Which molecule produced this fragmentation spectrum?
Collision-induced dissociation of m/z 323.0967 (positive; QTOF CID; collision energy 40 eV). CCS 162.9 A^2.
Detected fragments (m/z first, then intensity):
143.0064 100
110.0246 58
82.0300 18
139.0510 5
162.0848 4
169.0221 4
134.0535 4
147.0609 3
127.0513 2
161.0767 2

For [M+H]+ the neutral molecule weighs 323.0967 - 1.0073 = 322.0894.
Mass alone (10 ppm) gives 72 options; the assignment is C16H16ClFN2O2, error +3.1 ppm, RDBE 9.
Fragments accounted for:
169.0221 C9H7ClF+, loss of C7H10N2O2
162.0848 C11H11F+, loss of C5H6ClN2O2
143.0064 C7H5ClF+, loss of C9H12N2O2
139.0510 C6H7N2O2+, loss of C10H10ClF
110.0246 C5H4NO2+, loss of C11H13ClFN
This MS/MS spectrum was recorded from Cc1cc(C(=O)N2CCCC2Cc2c(F)cccc2Cl)on1, which has the formula C16H16ClFN2O2.
